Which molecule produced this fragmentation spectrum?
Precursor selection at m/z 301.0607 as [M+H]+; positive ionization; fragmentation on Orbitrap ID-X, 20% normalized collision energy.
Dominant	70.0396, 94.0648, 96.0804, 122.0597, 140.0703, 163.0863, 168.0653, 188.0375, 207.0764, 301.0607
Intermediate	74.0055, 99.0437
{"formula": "C10H12N4O5S", "smiles": "CC1(Cn2ccnn2)C(C(=O)O)N2C(=O)CC2S1(=O)=O", "name": "Tazobactam"}
